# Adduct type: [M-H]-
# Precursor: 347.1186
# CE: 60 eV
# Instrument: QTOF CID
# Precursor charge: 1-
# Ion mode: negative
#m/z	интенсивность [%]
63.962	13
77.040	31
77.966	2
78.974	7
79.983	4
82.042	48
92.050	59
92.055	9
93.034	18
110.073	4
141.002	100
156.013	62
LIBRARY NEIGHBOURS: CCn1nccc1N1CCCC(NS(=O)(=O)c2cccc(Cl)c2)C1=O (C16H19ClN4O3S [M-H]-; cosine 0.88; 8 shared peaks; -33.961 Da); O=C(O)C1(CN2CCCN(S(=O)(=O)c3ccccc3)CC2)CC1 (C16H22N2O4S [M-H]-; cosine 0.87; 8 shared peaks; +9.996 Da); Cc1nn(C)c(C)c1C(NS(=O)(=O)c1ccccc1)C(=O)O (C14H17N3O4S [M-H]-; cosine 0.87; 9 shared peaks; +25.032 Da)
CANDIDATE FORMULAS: C16H20N4O3S (+0.8 ppm), C13H24ClF3N2OS (+2.5 ppm), C14H27Cl2FO4 (-3.4 ppm), C15H22ClF5O (-5.9 ppm); 85 CHNOPSFCl formulas within 10 ppm
FORMULA: C16H20N4O3S
FRAGMENTS: 156.013 C6H6NO2S-; 141.002 C6H5O2S-; 110.073 C5H8N3-; 92.055 C3H10NS-; 82.042 C3H4N3-; 78.974 HNO2S-; 77.040 C6H5-; 63.962 O2S-
GROUPS: lactam, sulfonamide, benzene ring, pyrazole
SMILES: CCn1nccc1N1CCCC(NS(=O)(=O)c2ccccc2)C1=O
